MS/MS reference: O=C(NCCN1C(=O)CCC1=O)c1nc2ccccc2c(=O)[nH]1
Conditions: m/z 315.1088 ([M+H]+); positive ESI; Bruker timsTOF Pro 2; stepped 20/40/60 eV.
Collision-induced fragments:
90.0340 16 C6H4N+
98.0597 12 C5H8NO+
102.0338 3
117.0448 10 C7H5N2+
125.0722 4 C6H9N2O+
126.0551 45 C6H8NO2+
130.0292 2 C8H4NO+
145.0397 68 C8H5N2O+
147.0556 15 C8H7N2O+
172.0514 3 C9H6N3O+
216.0773 9 C11H10N3O2+
297.0985 2 C15H13N4O3+
315.1090 100 C15H15N4O4+
